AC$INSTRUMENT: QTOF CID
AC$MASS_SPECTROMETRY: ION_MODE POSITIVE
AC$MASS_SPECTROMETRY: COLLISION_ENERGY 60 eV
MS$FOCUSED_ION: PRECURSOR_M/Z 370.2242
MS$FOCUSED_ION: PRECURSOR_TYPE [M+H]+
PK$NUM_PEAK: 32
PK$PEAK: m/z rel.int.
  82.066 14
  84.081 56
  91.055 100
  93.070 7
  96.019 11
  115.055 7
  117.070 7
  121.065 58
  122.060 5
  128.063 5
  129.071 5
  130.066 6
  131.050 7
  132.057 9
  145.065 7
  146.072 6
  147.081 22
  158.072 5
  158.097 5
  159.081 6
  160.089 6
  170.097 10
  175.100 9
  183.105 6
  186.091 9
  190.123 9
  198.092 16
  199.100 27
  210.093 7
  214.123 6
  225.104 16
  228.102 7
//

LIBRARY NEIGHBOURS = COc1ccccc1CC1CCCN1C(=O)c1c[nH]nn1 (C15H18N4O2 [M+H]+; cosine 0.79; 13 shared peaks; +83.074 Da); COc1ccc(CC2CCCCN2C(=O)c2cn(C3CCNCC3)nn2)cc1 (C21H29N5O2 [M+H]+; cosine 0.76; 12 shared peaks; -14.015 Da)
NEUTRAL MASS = 369.2165
CANDIDATE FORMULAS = C20H27N5O2 (+1.2 ppm), C14H33Cl2N7 (-1.4 ppm), C19H32ClN3O2 (-3.7 ppm), C16H33ClFN3O3 (-6.8 ppm); 34 CHNOPSFCl formulas within 10 ppm
FORMULA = C20H27N5O2
PRECURSOR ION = C20H28N5O2+
FRAGMENTS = 199.100 C11H11N4+; 147.081 C10H11O+; 121.065 C8H9O+; 91.055 C7H7+; 84.081 C5H10N+
RDBE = 10
SMILES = COc1ccccc1CC1CCCN1C(=O)c1cn(C2CCNCC2)nn1
NAME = 4-(4-{2-[(2-methoxyphenyl)methyl]pyrrolidine-1-carbonyl}-1H-1,2,3-triazol-1-yl)piperidine
